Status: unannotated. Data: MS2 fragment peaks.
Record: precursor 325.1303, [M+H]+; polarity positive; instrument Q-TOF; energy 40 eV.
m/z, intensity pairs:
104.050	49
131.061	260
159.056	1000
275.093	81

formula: C17H16N4O3
smiles: COC(=O)Nc1ccc(NC(=O)c2cn3c(C)cccc3n2)cc1
